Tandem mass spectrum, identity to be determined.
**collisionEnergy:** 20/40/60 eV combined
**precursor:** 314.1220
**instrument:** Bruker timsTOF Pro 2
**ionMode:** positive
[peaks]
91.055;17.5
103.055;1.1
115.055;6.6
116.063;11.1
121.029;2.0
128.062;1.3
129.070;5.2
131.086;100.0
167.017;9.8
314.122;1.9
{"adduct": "[M+H]+", "formula": "C18H19NO2S", "smiles": "CS(=O)c1ccc(C(=O)NCc2ccc3c(c2)CCC3)cc1", "name": "N-[(2,3-dihydro-1H-inden-5-yl)methyl]-4-methanesulfinylbenzamide"}
